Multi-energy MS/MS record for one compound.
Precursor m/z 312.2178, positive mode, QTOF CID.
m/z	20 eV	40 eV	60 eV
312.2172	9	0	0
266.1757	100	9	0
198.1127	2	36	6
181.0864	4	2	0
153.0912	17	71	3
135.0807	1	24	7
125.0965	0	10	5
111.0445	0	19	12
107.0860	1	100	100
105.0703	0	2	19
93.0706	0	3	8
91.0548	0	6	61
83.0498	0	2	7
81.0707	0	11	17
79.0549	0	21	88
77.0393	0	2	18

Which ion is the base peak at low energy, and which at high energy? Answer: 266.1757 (C15H24NO3+) and 107.0860 (C8H11+), respectively.
1. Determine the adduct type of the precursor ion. [M+H]+
2. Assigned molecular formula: C17H29NO4
3. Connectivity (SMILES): CCCC(CNC(=O)C12CCC(C(=O)O)(CC1)CC2)OCC
